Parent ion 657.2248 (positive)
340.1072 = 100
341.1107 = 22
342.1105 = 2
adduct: [2M+Na]+
neutral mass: 317.1176
formula: C16H16FN3O3
fragments: 340.1072 C16H16FN3NaO3+
instrument: Bruker timsTOF Pro 2
collision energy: 20 eV
ccs: 236.2
